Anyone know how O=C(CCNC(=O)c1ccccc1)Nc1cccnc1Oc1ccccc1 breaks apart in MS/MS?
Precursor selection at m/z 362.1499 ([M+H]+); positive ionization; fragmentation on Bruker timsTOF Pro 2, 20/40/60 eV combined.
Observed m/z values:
> 30 %	105.034 [C7H5O+]; 176.071 [C10H10NO2+]; 187.087 [C11H11N2O+]
5–30 %	77.039 [C6H5+]; 134.061 [C8H8NO+]
≤ 5 %	93.045 [C5H5N2+]; 110.048 [C5H6N2O+]; 122.060 [C7H8NO+]; 159.092 [C10H11N2+]; 169.077 [C11H9N2+]; 241.098 [C14H13N2O2+]; 362.150 [C21H20N3O3+]
